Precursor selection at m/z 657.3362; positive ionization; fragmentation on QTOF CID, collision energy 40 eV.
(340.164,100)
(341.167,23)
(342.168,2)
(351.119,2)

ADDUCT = [2M+Na]+
NEUTRAL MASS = 317.1739
FORMULA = C17H23N3O3
PRECURSOR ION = C34H46N6NaO6+
